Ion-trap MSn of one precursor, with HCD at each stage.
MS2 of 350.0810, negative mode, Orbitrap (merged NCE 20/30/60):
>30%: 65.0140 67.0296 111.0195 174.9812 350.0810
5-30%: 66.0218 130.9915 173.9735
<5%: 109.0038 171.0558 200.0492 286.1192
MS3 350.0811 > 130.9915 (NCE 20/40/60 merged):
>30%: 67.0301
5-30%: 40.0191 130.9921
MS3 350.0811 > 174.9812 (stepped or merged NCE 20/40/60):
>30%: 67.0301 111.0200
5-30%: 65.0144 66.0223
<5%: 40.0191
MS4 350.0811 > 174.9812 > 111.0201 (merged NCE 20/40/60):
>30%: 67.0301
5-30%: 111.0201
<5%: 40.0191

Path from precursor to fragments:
C15H16N3O5S- -(C12H13NO3)-> C3H3N2O2S-
C15H16N3O5S- -(C11H13NO)-> C4H3N2O4S- -(O2S)-> C4H3N2O2-
1. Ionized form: [M-H]-
2. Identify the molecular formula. C15H17N3O5S
3. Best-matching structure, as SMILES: COc1ccccc1CN(C1CC1)S(=O)(=O)c1[nH]ncc1C(=O)O
